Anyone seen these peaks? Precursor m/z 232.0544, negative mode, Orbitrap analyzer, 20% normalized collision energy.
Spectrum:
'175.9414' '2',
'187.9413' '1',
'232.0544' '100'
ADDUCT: [M-H]-
FORMULA: C11H11N3OS
